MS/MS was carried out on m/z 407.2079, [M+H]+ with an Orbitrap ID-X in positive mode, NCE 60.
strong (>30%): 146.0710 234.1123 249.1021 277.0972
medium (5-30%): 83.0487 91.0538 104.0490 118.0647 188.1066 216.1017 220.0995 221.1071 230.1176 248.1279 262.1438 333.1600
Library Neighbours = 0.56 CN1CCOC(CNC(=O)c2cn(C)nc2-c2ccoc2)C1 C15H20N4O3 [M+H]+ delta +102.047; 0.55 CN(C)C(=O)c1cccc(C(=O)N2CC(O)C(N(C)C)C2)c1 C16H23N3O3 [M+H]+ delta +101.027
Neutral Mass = 406.2005
Formula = C23H26N4O3
Smiles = CCOC(=O)C1=C(C)NC2=C(C(=O)CC(C)(C)C2)C1c1cn(-c2ccccc2)nn1
